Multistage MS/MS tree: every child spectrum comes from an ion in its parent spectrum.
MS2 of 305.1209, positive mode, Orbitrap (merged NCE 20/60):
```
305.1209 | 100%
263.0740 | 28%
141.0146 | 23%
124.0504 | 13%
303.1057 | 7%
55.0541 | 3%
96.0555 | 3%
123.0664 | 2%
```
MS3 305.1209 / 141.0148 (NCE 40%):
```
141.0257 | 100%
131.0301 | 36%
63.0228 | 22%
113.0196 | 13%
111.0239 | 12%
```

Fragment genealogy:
C15H15F2N4O+, minus C8H12N4 gives C7H3F2O+
1. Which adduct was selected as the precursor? [M+H]+
2. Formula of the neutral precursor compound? C15H14F2N4O
3. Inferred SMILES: O=C(Nc1cnc(N2CCCC2)nc1)c1cc(F)cc(F)c1
4. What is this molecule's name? 3,5-DIFLUORO-N-[2-(PYRROLIDIN-1-YL)PYRIMIDIN-5-YL]BENZAMIDE
